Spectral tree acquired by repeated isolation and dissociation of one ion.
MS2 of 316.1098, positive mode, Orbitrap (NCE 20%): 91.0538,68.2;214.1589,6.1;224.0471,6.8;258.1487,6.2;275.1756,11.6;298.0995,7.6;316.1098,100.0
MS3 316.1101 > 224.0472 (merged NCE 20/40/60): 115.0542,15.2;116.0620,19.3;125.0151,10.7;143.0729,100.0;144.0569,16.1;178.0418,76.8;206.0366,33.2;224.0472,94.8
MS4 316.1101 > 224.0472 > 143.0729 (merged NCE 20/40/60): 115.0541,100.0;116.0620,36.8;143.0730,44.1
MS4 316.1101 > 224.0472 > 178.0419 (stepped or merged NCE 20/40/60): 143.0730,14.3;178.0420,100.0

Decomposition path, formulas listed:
C18H19ClNO2+ -(C7H8)-> C11H11ClNO2+ -(CH2ClO2)-> C10H9N+
C18H19ClNO2+ -(C7H8)-> C11H11ClNO2+ -(CH2O2)-> C10H9ClN+
Adduct: [M+H]+
Formula: C18H18ClNO2
Smiles: O=C(O)C1CN(Cc2ccccc2)CC1c1ccc(Cl)cc1
